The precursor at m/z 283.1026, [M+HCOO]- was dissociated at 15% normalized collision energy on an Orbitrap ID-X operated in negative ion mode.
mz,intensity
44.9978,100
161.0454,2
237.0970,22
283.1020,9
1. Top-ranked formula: C9H18O7
2. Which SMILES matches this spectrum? CC(O)COC1OC(CO)C(O)C(O)C1O
